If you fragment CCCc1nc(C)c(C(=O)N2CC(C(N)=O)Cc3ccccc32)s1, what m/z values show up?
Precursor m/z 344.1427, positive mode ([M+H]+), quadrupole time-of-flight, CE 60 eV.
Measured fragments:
- 168.0486/19 <C8H10NOS+>
- 140.0535/100 <C7H10NS+>
- 132.0814/31 <C9H10N+>
- 132.0451/20 <C8H6NO+>
- 130.0659/32 <C9H8N+>
- 117.0579/20 <C8H7N+>
- 115.0549/17 <C9H7+>
- 70.9960/64
Ion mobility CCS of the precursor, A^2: 177.6
